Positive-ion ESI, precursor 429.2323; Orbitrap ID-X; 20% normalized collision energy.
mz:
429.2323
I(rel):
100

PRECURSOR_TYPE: [M+H]+
What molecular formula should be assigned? C21H26F2N8
Elemental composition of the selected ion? C21H27F2N8+
